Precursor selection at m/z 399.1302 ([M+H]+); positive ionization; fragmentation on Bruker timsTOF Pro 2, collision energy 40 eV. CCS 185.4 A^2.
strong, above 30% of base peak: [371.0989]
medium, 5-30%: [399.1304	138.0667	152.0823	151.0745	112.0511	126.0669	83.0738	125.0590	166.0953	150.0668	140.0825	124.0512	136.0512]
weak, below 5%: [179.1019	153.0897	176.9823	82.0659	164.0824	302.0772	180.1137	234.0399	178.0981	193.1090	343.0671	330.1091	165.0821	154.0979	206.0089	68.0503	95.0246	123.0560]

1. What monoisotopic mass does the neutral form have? 398.1224
2. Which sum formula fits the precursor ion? C17H21F2N4O3S+
3. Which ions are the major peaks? 371.0989 C15H17F2N4O3S+; 234.0399 C9H10F2NO2S+; 180.1137 C9H14N3O+; 176.9823 C6H3F2O2S+; 152.0823 C7H10N3O+; 138.0667 C6H8N3O+; 83.0738 C5H9N+; 82.0659 C5H8N+
4. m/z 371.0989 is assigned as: C15H17F2N4O3S+
5. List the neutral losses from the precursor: C2H4 (ethylene) to 371.0989
6. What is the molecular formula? C17H20F2N4O3S
7. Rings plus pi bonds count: 9
8. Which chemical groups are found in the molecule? aniline nitrogen, sulfonamide, benzene ring, pyrimidine, aryl fluoride
9. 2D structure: CCOc1ccnc(N2CCCN(S(=O)(=O)c3cc(F)cc(F)c3)CC2)n1
